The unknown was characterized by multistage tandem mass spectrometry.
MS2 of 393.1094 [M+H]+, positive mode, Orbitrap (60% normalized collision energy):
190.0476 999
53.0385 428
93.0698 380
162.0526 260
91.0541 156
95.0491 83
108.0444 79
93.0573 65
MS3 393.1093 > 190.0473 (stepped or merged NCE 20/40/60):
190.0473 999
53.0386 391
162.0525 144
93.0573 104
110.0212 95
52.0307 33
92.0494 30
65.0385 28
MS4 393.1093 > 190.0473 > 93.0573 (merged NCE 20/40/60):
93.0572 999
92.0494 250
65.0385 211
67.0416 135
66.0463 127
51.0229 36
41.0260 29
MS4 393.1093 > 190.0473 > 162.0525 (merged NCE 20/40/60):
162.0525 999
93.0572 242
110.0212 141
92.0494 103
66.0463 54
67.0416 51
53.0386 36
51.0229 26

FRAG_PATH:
C16H20F3N2O4S+ -(C8H13NO3S)-> C8H7F3NO+ -(C2F3O)-> C6H7N+
C16H20F3N2O4S+ -(C8H13NO3S)-> C8H7F3NO+ -(CO)-> C7H7F3N+
Q: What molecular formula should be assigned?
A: C16H19F3N2O4S
Q: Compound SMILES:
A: O=C(NCc1ccc(OCC(F)(F)F)nc1)C1CC12CCS(=O)(=O)CC2
